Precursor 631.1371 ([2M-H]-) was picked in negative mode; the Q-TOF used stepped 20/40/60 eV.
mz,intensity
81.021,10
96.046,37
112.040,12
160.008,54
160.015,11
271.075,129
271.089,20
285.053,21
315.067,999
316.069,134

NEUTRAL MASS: 316.0729
FORMULA: C12H16N2O6S
FRAGMENTS: 271.075 C11H15N2O4S-; 160.008 C5H6NO3S-; 96.046 C5H6NO-
SMILES: C(=O)(c1ccc(S(=O)(=O)NC)o1)N1CCC(C)(C(=O)O)C1
